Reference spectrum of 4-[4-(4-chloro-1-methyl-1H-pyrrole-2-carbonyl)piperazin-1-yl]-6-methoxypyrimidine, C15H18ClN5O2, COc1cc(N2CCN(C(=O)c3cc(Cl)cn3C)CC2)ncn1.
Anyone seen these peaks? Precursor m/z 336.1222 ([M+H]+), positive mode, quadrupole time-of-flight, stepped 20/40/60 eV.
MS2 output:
BEGIN PEAKS
78.034,0.06
87.000,0.06
114.011,0.12
136.051,0.03
138.067,0.05
142.006,0.95
150.067,0.04
152.082,0.06
195.124,0.07
211.064,0.16
221.103,0.05
336.123,1.00
END PEAKS
